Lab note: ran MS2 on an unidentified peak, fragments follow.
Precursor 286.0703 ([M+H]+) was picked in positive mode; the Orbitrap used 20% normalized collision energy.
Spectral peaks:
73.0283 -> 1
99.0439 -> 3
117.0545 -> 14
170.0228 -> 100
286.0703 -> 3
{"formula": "C10H12ClN5O3", "class": "Purine nucleosides / Purine 2-deoxyribonucleosides", "name": "Cladribine", "smiles": "Nc1nc(Cl)nc2c1ncn2C1CC(O)C(CO)O1"}
